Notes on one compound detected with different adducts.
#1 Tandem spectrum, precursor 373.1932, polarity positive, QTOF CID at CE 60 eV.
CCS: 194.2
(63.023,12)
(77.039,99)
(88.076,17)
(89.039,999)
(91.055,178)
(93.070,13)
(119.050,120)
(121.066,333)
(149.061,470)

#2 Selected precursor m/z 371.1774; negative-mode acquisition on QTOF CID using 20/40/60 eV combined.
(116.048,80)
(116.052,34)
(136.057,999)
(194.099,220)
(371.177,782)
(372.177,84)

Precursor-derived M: 372.1859 from 373.1932 as [M+H]+, 372.1847 from 371.1774 as [M-H]-.
{"formula": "C21H25FN2O3", "fragments": "from the [M+H]+ precursor, 119.050 C8H7O+, 91.055 C7H7+, 89.039 C7H5+, 77.039 C6H5+", "smiles": "COCc1cccc(C(=O)NCC(c2cccc(F)c2)N2CCOCC2)c1"}
